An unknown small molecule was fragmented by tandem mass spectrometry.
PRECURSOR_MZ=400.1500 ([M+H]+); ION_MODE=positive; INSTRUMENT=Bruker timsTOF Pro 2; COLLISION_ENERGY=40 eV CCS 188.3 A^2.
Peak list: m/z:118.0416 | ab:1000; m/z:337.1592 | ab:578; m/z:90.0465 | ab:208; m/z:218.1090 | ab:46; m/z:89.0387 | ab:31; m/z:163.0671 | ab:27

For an [M+H]+ ion, the uncharged species has mass 400.1500 - 1.0073 = 399.1427 Da.
Accurate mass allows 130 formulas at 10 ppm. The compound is C21H22FN3O2S (+2.6 ppm, 12 rings plus double bonds).
Subformula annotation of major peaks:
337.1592 C20H20FN3O+, loss of CH3OS
218.1090 C12H13FN3+, loss of C9H10O2S
89.0387 C7H5+, loss of C14H18FN3O2S
ID: CS(=O)Cc1cccc(C(=O)N2CCC(c3nc4c(F)cccc4[nH]3)CC2)c1  FORMULA: C21H22FN3O2S
